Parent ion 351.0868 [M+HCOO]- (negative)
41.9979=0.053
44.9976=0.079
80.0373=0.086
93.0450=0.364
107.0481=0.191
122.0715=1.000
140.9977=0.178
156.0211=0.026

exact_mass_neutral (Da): 306.0884
What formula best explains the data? C14H15ClN4O2
Translate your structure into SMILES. COc1ccc(Cl)cc1NC(=O)N1CCc2nc[nH]c2C1
What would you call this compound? N-(5-CHLORO-2-METHOXYPHENYL)-1H,4H,5H,6H,7H-IMIDAZO[4,5-C]PYRIDINE-5-CARBOXAMIDE
Instrument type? Orbitrap ID-X
Which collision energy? NCE 60
